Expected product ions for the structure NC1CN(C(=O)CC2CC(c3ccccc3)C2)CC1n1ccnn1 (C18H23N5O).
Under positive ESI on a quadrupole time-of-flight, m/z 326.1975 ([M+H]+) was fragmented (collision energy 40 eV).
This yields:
Mass | norm. int.
68.050 | 5
83.061 | 12
85.076 | 100
91.055 | 72
97.076 | 4
105.070 | 5
109.076 | 3
117.071 | 5
126.103 | 17
129.070 | 5
131.087 | 4
143.087 | 5
145.102 | 6
155.086 | 5
173.097 | 2
